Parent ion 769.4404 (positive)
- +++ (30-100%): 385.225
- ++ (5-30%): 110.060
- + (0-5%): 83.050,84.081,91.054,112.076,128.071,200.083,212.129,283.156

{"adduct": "[2M+H]+", "formula": "C21H28N4O3", "fragments": "385.225 C21H29N4O3+, 200.083 C11H10N3O+, 110.060 C6H8NO+, 91.054 C7H7+, 83.050 C5H7O+", "diagnostic_ions": "91.054 = benzyl/tropylium", "groups": "urea; benzene ring; piperidine; pyrazole", "smiles": "O=C(Nc1cnn(Cc2ccccc2)c1)N1CCC(OCC2CCOC2)CC1", "name": "N-(1-benzyl-1H-pyrazol-4-yl)-4-[(oxolan-3-yl)methoxy]piperidine-1-carboxamide", "instrument": "Bruker timsTOF Pro 2", "collision_energy": "20/40/60 eV combined", "ccs": "280.1"}
